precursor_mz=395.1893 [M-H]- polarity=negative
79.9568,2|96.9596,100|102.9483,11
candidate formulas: C16H33ClN4O3S (+1.0 ppm), C21H32O5S (-1.2 ppm), C14H29FN6O4S (+2.7 ppm), C14H24N10O4 (-4.1 ppm); 41 CHNOPSFCl formulas within 5 ppm
formula: C21H32O5S
fragments: 96.9596 HO4S-
diagnostic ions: 96.9596 = hydrogen sulfate, 79.9568 = SO3 radical anion
class: Steroids and steroid derivatives / Sulfated steroids
np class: Terpenoids / Steroids / Pregnane steroids
name: pregnenolone sulfate
smiles: CC(=O)C1CCC2C3CC=C4CC(OS(=O)(=O)O)CCC4(C)C3CCC12C
instrument: Orbitrap ID-X
collision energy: 60% (normalized)
